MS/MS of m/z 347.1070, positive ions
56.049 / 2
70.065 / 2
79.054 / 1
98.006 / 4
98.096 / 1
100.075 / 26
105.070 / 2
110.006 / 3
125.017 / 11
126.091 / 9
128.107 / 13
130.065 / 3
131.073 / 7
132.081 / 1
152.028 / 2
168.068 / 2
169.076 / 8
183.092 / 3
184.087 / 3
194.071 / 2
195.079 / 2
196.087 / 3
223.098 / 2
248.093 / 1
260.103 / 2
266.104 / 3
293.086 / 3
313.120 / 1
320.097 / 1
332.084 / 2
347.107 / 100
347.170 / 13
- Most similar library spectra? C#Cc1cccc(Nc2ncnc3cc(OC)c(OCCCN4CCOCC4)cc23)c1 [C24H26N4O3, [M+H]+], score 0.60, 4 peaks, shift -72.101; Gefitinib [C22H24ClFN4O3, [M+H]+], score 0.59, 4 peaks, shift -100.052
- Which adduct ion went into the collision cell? [M+H]+
- Provide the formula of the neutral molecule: C18H14N6S
- Enter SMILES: Cc1ccc(-n2ncc3c2ncn2nc(-c4cccs4)nc32)c(C)c1
- Instrument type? Orbitrap ID-X
- Which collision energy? NCE 20/60 merged
